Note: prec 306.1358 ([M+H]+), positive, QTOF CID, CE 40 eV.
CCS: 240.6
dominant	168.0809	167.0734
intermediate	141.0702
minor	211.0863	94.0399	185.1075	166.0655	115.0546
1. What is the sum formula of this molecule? C17H15N5O
2. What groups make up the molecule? amide; aniline nitrogen; benzene ring; pyridine
3. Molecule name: 3-amino-N-[phenyl(pyridin-3-yl)methyl]pyrazine-2-carboxamide
4. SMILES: Nc1nccnc1C(=O)NC(c1ccccc1)c1cccnc1
